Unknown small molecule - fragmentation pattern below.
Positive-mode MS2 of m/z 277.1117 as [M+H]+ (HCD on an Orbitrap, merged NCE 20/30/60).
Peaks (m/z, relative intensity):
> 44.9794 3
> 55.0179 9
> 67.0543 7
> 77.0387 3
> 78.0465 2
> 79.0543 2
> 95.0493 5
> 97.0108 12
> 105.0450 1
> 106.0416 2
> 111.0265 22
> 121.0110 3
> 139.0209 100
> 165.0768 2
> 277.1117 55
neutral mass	276.1045
formula	C13H16N4OS
rdbe	8
smiles	CCc1ccsc1C(=O)Nc1nnc(C)n1C1CC1
